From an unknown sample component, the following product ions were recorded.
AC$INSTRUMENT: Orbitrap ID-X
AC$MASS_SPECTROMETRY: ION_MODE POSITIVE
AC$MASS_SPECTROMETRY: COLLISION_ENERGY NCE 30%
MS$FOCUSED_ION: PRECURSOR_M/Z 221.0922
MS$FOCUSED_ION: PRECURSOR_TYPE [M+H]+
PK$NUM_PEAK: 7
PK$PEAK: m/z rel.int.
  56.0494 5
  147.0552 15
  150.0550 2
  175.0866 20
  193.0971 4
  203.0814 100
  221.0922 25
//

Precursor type [M+H]+; M(neutral) = 221.0922 - 1.0073 = 220.0849 Da.
Mass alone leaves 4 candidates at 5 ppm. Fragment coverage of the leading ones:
C11H12N2O3 +0.6 ppm, 100%
C9H14F2N2S +1.6 ppm, 3%
C6H13ClN6O +4.5 ppm, 3%
C8H13FN2O4 -4.6 ppm, 3%
Result: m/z 203.0814 explained (C11H11N2O2+, C11H12N2O3); not explained (C9H14F2N2S).
best_formula=C11H12N2O3 ppm_error=+0.6 rdbe=7
MS2 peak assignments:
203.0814 C11H11N2O2+, loss of water (H2O)
193.0971 C10H13N2O2+, loss of carbon monoxide (CO)
175.0866 C10H11N2O+, loss of formic acid (or H2O + CO) (CH2O2)
147.0552 C8H7N2O+, loss of C3H6O2 (methyl acetate or propionic acid)
56.0494 C3H6N+, loss of C8H7NO3
Pieces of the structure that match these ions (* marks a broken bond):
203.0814 *C(=O)c1cccc(N2CCCNC2=O)c1
193.0971 *NCCCN(*)c1cccc(C(=O)O)c1
175.0866 *c1cccc(N2CCCNC2=O)c1
56.0494 *CCCN*
It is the C11H12N2O3 compound drawn as N1(c2cccc(C(=O)O)c2)CCCNC1=O.
